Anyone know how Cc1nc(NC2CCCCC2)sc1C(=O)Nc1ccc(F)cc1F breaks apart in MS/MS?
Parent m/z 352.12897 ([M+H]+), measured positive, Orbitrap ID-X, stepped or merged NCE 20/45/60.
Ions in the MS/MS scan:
ABUNDANT (> 30 %):
115.03199 [C4H7N2S+], 270.05048 [C11H10F2N3OS+], 352.12890 [C17H20F2N3OS+]
LESS ABUNDANT (5–30 %):
54.03352 [C3H4N+], 55.05389 [C4H7+], 73.01022, 83.08506 [C6H11+], 88.02107, 113.01633 [C4H5N2S+], 141.01129 [C5H5N2OS+]
